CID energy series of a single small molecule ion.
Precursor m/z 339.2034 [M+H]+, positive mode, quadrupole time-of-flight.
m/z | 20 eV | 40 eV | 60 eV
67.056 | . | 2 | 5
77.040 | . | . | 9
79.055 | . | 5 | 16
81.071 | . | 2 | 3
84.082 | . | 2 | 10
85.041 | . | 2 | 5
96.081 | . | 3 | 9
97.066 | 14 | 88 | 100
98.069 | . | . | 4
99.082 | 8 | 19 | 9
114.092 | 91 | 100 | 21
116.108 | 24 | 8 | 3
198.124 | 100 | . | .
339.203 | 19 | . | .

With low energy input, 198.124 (C9H16N3O2+) is the prominent product ion; with high energy input, 97.066 (C6H9O+) is.
- Formula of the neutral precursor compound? C16H26N4O4
- Structure, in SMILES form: Cc1noc(C(NC(=O)NC(C)C2CCCO2)C2CCOCC2)n1
